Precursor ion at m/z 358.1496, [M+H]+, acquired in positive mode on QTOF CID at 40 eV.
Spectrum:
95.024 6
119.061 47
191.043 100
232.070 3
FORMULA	C15H18F3N5O2
FRAGMENTS	232.070 C9H9F3N3O+; 191.043 C7H6F3N2O+; 119.061 C7H7N2+; 95.024 C4H3N2O+
NAME	4-[(4R)-2-(1H-imidazol-2-yl)-4-methoxypyrrolidine-1-carbonyl]-1-(3,3,3-trifluoropropyl)-1H-pyrazole
SMILES	COC1CC(c2ncc[nH]2)N(C(=O)c2cnn(CCC(F)(F)F)c2)C1
